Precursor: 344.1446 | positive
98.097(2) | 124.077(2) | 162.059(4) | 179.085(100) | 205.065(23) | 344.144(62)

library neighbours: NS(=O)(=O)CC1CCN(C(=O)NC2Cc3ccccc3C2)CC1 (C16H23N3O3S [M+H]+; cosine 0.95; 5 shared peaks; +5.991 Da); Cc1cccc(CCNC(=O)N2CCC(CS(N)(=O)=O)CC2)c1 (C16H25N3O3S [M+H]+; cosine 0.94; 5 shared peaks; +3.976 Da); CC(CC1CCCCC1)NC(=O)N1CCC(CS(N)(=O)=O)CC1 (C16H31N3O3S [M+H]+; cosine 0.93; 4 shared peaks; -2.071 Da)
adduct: [M+H]+
neutral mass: 343.1366
formula: C15H22FN3O3S
fragments: 162.059 C6H12NO2S+
smiles: NS(=O)(=O)CC1CCN(C(=O)NCCc2ccccc2F)CC1
instrument: Bruker timsTOF Pro 2
collision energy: 20 eV
ccs: 173.3
